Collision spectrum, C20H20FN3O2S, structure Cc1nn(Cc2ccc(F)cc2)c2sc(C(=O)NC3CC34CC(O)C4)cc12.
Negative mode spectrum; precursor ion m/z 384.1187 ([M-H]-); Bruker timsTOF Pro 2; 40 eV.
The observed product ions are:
strong (>30%): 136.0101 [C6H4N2S-] 245.0557 [C13H10FN2S-]
medium (5-30%): 94.0298 [C5H4NO-]
weak (<5%): 83.0505 [C5H7O-] 94.9835
Collision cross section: 201.0
